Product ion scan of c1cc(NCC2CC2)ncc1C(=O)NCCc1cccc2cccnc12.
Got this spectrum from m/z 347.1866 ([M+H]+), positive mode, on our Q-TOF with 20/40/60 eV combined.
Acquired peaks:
93.0449|31;106.0529|82;121.0403|317;133.0402|80;146.0606|34;147.0558|49;156.0815|77;175.0874|1000;347.1873|386
